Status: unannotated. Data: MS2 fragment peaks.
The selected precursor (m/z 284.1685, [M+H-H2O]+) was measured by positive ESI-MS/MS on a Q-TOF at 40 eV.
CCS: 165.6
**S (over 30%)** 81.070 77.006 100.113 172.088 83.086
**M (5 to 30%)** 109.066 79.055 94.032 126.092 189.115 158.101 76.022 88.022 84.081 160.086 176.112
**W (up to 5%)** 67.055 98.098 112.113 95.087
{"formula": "C15H27NO3S", "smiles": "CCC1(CC)CN(C(=O)CC2(O)CCCC2)CCS1=O", "name": "2,2-diethyl-4-[2-(1-hydroxycyclopentyl)acetyl]-1lambda4-thiomorpholin-1-one"}
